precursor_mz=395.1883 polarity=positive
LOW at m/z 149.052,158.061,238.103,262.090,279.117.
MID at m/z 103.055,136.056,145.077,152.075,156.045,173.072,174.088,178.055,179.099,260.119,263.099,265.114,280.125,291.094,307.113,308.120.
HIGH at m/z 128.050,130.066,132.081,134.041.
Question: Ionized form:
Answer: [M+H]+
Question: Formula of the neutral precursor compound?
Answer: C22H23FN4O2
Question: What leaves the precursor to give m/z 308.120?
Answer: C4H9NO
Question: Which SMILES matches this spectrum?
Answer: CC(=O)N1Cc2ccccc2CC1c1nc(-c2ccc(F)c(CN(C)C)c2)no1
Question: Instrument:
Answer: Bruker timsTOF Pro 2
Question: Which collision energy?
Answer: 40 eV
Question: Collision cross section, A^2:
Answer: 206.7
